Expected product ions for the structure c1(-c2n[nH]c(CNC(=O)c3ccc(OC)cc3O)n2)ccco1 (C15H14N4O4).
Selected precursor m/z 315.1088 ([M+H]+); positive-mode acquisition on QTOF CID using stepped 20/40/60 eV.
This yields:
strong (>30%): 151.040 [C8H7O3+]
medium (5-30%): 165.078 [C7H9N4O+] 148.051 [C7H6N3O+] 95.050 [C6H7O+]
weak (<5%): 108.021 94.030 315.110 [C15H15N4O4+] 123.045 [C7H7O2+]
